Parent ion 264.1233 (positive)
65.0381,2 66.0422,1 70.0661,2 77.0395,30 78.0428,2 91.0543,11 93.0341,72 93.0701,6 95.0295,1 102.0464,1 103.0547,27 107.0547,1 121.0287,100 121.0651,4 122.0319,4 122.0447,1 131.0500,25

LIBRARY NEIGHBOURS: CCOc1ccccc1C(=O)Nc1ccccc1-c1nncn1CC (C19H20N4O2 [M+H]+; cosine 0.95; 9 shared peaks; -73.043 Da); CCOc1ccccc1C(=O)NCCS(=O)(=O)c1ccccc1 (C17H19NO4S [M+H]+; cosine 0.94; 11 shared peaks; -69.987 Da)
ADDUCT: [M+H]+
FORMULA: C14H17NO4
FRAGMENTS: 131.0500 C9H7O+; 121.0651 C8H9O+; 121.0287 C7H5O2+; 103.0547 C8H7+; 93.0701 C7H9+; 93.0341 C6H5O+; 91.0543 C7H7+; 77.0395 C6H5+
DIAGNOSTIC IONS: 77.0395 = phenyl, 70.0661 = pyrrolinium (proline/pyrrolidine immonium)
SMILES: C1CCN(C(=O)c2ccccc2OCC)C1C(=O)O
NAME: 1-(2-ethoxybenzoyl)pyrrolidine-2-carboxylic acid
INSTRUMENT: Bruker timsTOF Pro 2
COLLISION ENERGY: 60 eV
CCS: 154.7
